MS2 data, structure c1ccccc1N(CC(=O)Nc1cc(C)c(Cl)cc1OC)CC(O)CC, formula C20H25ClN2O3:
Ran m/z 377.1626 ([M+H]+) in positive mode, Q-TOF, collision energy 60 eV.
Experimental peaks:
above 30% of base peak: [106.0657 [C7H8N+]]
5-30%: [77.0395 [C6H5+] 79.0551 [C6H7+] 91.0550 [C7H7+] 118.0658 [C8H8N+] 120.0813 [C8H10N+] 130.0656 [C9H8N+] 131.0729 [C9H9N+] 132.0814 [C9H10N+] 144.0814 [C10H10N+] 160.1127 [C11H14N+] 168.0214 [C8H7ClNO+]]
CCS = 198.1
